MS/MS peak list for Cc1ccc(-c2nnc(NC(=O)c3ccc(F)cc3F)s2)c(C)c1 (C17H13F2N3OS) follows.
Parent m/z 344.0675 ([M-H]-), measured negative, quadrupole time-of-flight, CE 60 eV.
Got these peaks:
{"mzs": [181.022, 161.015, 138.014, 133.021, 118.011, 113.021, 93.014, 73.009],
 "intensities": [49, 14, 2, 48, 2, 100, 96, 4],
 "assignment": ["", "", "", "", "", "C6H3F2-", "C6H2F-", "C6H-"]}
CCS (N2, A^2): 182.8
